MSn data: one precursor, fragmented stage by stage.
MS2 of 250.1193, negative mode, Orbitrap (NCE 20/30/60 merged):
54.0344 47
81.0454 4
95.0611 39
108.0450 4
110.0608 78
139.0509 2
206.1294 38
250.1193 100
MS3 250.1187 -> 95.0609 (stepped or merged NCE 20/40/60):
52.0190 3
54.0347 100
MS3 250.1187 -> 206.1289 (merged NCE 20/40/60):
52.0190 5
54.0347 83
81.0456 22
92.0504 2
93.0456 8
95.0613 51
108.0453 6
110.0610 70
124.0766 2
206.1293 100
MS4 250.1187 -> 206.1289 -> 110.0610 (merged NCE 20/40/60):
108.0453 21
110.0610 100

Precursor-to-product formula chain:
C12H16N3O3- -(C7H9NO3)-> C5H7N2-
C12H16N3O3- -(CO2)-> C11H16N3O- -(C5H8N2)-> C6H8NO-
{"adduct": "[M-H]-", "formula": "C12H17N3O3", "smiles": "Cc1cc(C(=O)N2CCCCC2C(=O)O)n(C)n1"}
